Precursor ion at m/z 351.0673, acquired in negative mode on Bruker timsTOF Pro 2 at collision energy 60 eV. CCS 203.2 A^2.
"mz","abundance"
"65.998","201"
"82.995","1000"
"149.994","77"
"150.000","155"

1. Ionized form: [M-H]-
2. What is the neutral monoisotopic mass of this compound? 352.0742
3. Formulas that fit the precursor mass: C14H6F2N10 (+0.2 ppm), C16H12N6O2S (+0.9 ppm), C23H12O4 (+2.9 ppm), C15H16F4O3S (-3.0 ppm), C15H17Cl2F3N2 (+7.1 ppm); 134 CHNOPSFCl formulas within 10 ppm
4. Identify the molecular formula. C16H12N6O2S
5. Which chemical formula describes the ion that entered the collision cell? C16H11N6O2S-
6. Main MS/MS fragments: 150.000 C7H4NOS-; 82.995 C4H3S-; 65.998 C3NO-
7. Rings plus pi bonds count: 14
8. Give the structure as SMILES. Cn1nnnc1-c1cccc(NC(=O)c2cc(-c3cccs3)on2)c1
